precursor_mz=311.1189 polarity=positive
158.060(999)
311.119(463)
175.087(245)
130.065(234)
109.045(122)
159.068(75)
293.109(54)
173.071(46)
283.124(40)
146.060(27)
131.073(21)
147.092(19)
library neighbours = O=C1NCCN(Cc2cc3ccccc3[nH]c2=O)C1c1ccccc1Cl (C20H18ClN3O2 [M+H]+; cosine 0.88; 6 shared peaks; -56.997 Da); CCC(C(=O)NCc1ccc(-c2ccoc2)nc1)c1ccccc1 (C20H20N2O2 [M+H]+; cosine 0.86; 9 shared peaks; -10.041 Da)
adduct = [M+H]+
formula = C18H15FN2O2
fragments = 175.087 C10H11N2O+, 158.060 C10H8NO+, 130.065 C9H8N+
diagnostic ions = 109.045 = fluorobenzyl
smiles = c1cc(CC(=O)NCc2ccc(-c3ccoc3)nc2)ccc1F
instrument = Orbitrap ID-X
collision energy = NCE 45%
